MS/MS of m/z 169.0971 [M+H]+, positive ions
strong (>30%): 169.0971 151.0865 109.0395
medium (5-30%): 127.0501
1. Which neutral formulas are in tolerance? C8H12N2O2 (-0.3 ppm)
2. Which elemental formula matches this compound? C8H12N2O2
3. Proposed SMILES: Cc1cc(C(=O)O)nn1C(C)C
4. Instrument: Orbitrap ID-X
5. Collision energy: NCE 20%
